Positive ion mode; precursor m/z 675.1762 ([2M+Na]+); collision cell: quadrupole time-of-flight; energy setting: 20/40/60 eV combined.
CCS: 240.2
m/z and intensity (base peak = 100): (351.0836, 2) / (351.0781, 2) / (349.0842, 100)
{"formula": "C14H18N2O5S"}
